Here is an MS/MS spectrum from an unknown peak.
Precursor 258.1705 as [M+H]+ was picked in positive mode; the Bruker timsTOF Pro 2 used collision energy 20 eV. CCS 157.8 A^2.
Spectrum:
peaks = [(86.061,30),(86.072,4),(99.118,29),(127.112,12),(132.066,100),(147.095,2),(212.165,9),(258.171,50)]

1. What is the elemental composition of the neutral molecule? C13H23NO4
2. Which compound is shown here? 4-(2-propylpentanoyl)morpholine-2-carboxylic acid
3. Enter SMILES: O1CCN(C(=O)C(CCC)CCC)CC1C(=O)O
